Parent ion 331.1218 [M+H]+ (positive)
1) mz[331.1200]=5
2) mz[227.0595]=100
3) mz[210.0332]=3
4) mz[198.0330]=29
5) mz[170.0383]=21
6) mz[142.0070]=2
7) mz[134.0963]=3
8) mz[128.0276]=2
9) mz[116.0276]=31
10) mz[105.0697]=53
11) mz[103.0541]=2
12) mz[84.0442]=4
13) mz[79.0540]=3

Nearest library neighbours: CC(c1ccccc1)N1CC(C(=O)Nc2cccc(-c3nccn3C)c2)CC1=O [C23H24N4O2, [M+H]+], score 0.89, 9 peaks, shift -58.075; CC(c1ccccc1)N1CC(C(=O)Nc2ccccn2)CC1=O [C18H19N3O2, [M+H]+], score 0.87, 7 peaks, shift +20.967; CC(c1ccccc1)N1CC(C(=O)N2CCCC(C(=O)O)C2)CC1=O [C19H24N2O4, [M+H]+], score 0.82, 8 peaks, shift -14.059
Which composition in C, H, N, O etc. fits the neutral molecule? C16H18N4O2S
Identify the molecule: N-(5-methyl-1,3,4-thiadiazol-2-yl)-5-oxo-1-(1-phenylethyl)pyrrolidine-3-carboxamide
Best-matching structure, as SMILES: Cc1nnc(NC(=O)C2CC(=O)N(C(C)c3ccccc3)C2)s1
MS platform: Orbitrap ID-X
Collision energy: stepped or merged NCE 15/20/60
